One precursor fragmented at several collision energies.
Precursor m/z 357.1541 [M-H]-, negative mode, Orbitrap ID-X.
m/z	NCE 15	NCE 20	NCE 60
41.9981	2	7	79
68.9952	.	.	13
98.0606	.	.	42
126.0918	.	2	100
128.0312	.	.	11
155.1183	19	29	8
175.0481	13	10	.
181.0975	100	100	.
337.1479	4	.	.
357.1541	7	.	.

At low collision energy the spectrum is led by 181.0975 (C9H13N2O2-); at high energy, 126.0918 (C7H12NO-) takes over.
{"fragments": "181.0975 C9H13N2O2-; 175.0481 C7H6F3N2-; 155.1183 C8H15N2O-; 128.0312 C6H4F2N-; 126.0918 C7H12NO-; 98.0606 C5H8NO-; 68.9952 CF3-; 41.9981 CNO-", "formula": "C16H21F3N4O2", "smiles": "CCNC(=O)C1(CNC(=O)NCc2cnccc2C(F)(F)F)CCC1"}
